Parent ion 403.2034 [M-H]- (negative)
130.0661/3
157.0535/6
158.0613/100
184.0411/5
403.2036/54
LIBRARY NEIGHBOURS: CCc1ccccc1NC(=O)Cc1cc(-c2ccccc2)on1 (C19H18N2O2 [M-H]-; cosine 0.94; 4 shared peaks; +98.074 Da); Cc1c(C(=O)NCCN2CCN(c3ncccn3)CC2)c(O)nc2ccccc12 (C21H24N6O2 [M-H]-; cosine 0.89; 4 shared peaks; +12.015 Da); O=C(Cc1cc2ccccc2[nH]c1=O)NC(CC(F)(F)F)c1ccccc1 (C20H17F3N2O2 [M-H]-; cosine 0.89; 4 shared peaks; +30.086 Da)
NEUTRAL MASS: 404.2100
CANDIDATE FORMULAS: C12H27F3N8O4 (-0.1 ppm), C25H28N2O3 (+1.7 ppm), C15H34F2N4O2S2 (+3.8 ppm), C19H33ClN2O5 (+7.1 ppm), C17H29FN4O6 (+8.8 ppm); 86 CHNOPSFCl formulas within 10 ppm
FORMULA: C25H28N2O3
FRAGMENTS: 184.0411 C11H6NO2-; 158.0613 C10H8NO-; 157.0535 C10H7NO-
SMILES: O=C(Cc1cc2ccccc2[nH]c1=O)NC(c1ccccc1)C1(CO)CCCCC1
INSTRUMENT: Bruker timsTOF Pro 2
COLLISION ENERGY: stepped 20/40/60 eV
CCS: 200.8
